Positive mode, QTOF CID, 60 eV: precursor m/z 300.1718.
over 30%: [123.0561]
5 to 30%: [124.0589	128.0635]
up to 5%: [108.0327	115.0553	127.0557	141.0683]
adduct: [M+H]+
neutral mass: 299.1634
formula: C17H21N3O2
fragments: 128.0635 C10H8+, 123.0561 C6H7N2O+, 108.0327 C5H4N2O+
smiles: CCc1cc(C(=O)NCC2CCOC2c2ccccc2)[nH]n1
